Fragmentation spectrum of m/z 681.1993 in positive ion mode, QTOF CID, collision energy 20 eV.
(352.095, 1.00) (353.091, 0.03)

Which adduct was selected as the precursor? [2M+Na]+. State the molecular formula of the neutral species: C13H19N3O5S.
